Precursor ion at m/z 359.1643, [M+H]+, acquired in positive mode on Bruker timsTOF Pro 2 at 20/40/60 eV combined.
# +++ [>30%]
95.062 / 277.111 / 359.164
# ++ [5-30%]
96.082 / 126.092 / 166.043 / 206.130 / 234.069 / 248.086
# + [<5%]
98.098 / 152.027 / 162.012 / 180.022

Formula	C19H23ClN4O
Groups	amide; tertiary amine; benzene ring; piperidine; imidazole; aryl chloride
Smiles	Cn1ccnc1CN1CCC(C(=O)N2CCc3cc(Cl)ccc32)CC1
